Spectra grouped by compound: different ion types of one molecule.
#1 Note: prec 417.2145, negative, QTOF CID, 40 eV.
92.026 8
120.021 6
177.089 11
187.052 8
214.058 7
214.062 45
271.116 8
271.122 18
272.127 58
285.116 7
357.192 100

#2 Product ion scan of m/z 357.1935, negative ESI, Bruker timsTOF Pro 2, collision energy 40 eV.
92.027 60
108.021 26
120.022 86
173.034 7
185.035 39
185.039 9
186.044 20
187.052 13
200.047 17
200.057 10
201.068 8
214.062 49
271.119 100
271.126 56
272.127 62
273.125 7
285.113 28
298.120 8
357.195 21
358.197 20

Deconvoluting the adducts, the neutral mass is 358.2006 from 417.2145 as [M+CH3COO]-, 358.2008 from 357.1935 as [M-H]-.
1. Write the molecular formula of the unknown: C19H26N4O3
2. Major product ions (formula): from the [M+CH3COO]- precursor, 357.192 C19H25N4O3-; 271.122 C14H15N4O2-; 214.062 C11H8N3O2-; 187.052 C10H7N2O2-; 92.026 C4H2N3-
3. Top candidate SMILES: CN(C)CCn1cc(NC(=O)c2ccc(OCC3CCCO3)cc2)cn1
